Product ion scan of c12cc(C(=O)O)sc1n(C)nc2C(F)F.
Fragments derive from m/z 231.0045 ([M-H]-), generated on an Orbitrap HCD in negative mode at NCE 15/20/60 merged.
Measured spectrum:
74.0031 | 23
94.0093 | 56
167.0078 | 7
187.0140 | 100
